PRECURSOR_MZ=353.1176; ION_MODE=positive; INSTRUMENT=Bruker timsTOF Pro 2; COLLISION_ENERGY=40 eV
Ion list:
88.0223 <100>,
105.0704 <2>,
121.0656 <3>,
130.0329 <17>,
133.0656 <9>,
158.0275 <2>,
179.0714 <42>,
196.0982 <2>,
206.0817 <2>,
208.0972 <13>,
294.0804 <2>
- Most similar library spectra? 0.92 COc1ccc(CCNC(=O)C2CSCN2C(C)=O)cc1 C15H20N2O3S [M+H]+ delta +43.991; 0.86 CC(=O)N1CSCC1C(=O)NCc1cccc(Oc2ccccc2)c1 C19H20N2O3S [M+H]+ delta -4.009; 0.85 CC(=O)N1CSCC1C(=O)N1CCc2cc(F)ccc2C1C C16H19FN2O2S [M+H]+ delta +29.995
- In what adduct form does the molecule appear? [M+H]+
- Molecular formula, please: C16H20N2O5S
- Peak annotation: 208.0972 C11H14NO3+, 179.0714 C10H11O3+, 133.0656 C9H9O+, 130.0329 C5H8NOS+, 88.0223 C3H6NS+
- SMILES: C1SCC(C(=O)NCCc2ccc(OCC(=O)O)cc2)N1C(C)=O
- Give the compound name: 2-(4-{2-[(3-acetyl-1,3-thiazolidin-4-yl)formamido]ethyl}phenoxy)acetic acid
